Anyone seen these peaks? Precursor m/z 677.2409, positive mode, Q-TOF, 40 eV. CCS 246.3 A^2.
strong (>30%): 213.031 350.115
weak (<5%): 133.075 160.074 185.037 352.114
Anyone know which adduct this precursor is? [2M+Na]+
Formula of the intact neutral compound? C14H21N3O4S
Assigned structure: C1CCN(S(=O)(=O)NC2CCCCNC2=O)C1c1ccco1
What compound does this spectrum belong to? 2-(furan-2-yl)-N-(2-oxoazepan-3-yl)pyrrolidine-1-sulfonamide
